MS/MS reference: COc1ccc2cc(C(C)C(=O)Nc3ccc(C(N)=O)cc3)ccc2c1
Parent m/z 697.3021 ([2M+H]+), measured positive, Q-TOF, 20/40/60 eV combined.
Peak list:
TALL (> 30 %) at m/z 185.097,349.155.
MEDIUM (5–30 %) at m/z 120.045,137.071,332.129.
